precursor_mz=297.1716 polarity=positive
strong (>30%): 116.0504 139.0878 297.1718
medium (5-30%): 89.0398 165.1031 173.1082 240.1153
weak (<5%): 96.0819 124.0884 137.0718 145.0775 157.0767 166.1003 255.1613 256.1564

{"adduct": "[M+H]+", "candidate_formulas": "C17H20N4O (+2.1 ppm), C15H25N2O2P (-3.5 ppm), C12H20F4N4 (+6.5 ppm), C13H26ClFN2O2 (-8.0 ppm); 20 CHNOPSFCl formulas within 10 ppm", "formula": "C17H20N4O", "smiles": "Cc1nnc(C2CCCN(Cc3ccccc3C#N)C2C)o1", "instrument": "Bruker timsTOF Pro 2", "collision_energy": "20/40/60 eV combined", "ccs": "170.2"}
